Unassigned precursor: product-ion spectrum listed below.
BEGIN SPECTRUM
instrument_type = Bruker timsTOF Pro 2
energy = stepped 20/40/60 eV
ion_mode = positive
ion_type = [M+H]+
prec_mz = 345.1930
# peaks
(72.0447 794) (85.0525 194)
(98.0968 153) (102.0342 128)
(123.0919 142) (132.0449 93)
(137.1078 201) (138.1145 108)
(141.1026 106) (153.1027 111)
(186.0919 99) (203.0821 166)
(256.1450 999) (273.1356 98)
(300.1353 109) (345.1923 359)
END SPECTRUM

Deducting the [M+H]+ adduct from the precursor gives 345.1930 - 1.0073 = 344.1857 Da.
42 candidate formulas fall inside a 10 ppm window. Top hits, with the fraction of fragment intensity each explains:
C18H24N4O3 +2.6 ppm, 97%
C12H25N8O2P +5.6 ppm, 89%
C11H21FN10O2 +7.0 ppm, 92%
Looks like C18H24N4O3 is the answer: fragments fit, +2.6 ppm, RDBE 9.
Product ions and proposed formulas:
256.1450 C15H18N3O+, loss of C3H7NO2
203.0821 C11H11N2O2+, loss of C7H14N2O
137.1078 C8H13N2+, loss of C10H12N2O3
98.0968 C6H12N+, loss of C12H13N3O3
72.0447 C3H6NO+, loss of C15H19N3O2
The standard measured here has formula C18H24N4O3 and structure O(CC(=O)N1CCN(C(=O)N(C)C)CC1(C)C)c1ccc(C#N)cc1.
A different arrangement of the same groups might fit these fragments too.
